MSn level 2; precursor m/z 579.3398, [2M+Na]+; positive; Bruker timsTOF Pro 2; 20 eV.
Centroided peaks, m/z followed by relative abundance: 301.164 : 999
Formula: C14H22N4O2
Precursor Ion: C28H44N8NaO4+
Fragments: 301.164 C14H22N4NaO2+
